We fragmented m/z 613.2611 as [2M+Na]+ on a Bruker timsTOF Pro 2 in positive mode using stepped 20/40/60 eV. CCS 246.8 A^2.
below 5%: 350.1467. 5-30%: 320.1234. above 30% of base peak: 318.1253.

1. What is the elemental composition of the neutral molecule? C14H21N3O2S
2. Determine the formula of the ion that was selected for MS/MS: C28H42N6NaO4S2+
